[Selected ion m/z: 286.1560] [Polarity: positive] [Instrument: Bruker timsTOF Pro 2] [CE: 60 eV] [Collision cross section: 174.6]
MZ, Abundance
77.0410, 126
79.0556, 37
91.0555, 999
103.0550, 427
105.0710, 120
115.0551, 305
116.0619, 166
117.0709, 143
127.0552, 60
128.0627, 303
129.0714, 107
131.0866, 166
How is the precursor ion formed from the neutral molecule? [M+H]+. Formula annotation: C16H19N3O2. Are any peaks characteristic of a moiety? 77.0410 = phenyl. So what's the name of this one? N-(1-methyl-1H-pyrazol-4-yl)-4-phenyloxane-4-carboxamide. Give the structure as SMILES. Cn1cc(NC(=O)C2(c3ccccc3)CCOCC2)cn1.
